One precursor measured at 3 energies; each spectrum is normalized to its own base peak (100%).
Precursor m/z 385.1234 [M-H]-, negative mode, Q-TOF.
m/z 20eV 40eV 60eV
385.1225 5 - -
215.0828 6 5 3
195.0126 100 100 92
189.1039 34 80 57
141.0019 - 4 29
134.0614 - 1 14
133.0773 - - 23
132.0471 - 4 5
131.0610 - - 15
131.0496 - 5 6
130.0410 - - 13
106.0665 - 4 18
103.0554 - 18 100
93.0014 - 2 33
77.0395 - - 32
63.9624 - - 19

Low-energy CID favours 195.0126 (C9H7O3S-), whereas high-energy CID favours 103.0554 (C8H7-).
1. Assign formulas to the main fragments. 195.0126 C9H7O3S-; 189.1039 C11H13N2O-; 141.0019 C6H5O2S-; 134.0614 C8H8NO-; 133.0773 C8H9N2-; 131.0610 C8H7N2-; 130.0410 C9H6O-; 106.0665 C7H8N-
2. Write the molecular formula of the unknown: C20H22N2O4S
3. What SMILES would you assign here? C1CC1NC(=O)c1ccc(C)c(NC(=O)c2ccccc2S(=O)(=O)CC)c1
